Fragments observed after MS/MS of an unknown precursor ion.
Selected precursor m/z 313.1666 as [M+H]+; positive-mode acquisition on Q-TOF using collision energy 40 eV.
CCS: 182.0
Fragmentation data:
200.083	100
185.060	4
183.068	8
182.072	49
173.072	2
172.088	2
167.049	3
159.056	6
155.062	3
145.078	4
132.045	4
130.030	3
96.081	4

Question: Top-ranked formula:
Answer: C17H20N4O2
Question: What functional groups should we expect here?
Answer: alcohol; urea; benzene ring; pyrrolidine; pyrazole
Question: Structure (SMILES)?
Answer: Cn1cc(NC(=O)N2CC(O)C3(CC3)C2)c(-c2ccccc2)n1
